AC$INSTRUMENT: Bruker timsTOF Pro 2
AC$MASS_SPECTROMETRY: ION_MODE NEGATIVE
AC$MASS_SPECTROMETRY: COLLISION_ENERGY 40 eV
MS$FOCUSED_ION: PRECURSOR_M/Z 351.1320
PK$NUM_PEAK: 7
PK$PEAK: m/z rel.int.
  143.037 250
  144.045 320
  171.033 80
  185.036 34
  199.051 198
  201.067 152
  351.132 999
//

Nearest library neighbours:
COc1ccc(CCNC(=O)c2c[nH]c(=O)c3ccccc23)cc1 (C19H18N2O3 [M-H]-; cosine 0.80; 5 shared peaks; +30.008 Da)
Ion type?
[M-H]-
Molecular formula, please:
C18H19F3N2O2
Structure, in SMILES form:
CN(C(=O)c1c[nH]c(=O)c2ccccc12)C1CCC(C(F)(F)F)CC1
